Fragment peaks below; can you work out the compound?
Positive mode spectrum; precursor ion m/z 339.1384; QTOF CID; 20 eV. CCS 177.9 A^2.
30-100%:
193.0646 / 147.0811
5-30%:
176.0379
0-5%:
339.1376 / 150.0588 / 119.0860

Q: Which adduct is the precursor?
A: [M+H]+
Q: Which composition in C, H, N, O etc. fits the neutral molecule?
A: C16H22N2O4S
Q: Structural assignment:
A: Cc1cccc2c1OCCC2NC(=O)N1CCC(S(C)(=O)=O)C1
